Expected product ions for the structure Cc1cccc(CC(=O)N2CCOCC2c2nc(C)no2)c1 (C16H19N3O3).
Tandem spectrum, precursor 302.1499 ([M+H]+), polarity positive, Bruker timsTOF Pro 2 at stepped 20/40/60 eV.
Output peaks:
FAINT, 0-5%: 218.1183 [C13H16NO2+]
MODERATE, 5-30%: 77.0393 [C6H5+] 79.0549 [C6H7+] 103.0547 [C8H7+] 170.0932 [C7H12N3O2+]
INTENSE, 30-100%: 86.0604 [C4H8NO+] 105.0704 [C8H9+]
